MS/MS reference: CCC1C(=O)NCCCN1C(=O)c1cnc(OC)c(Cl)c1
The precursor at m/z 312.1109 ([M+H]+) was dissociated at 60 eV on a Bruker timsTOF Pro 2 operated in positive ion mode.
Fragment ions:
- major: 72.984 142.006 [C6H5ClNO+] 170.001 [C7H5ClNO2+]
- moderate: 114.011 [C5H5ClN+] 126.982 [C5H2ClNO+]
